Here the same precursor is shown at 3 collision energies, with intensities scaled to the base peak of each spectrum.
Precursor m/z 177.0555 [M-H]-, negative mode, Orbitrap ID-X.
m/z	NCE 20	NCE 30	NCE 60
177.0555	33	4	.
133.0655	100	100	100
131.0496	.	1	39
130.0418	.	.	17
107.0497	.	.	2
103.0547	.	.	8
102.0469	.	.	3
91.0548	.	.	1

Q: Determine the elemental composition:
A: C10H10O3
Q: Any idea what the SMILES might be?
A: O=C(O)C1CCc2cccc(O)c21
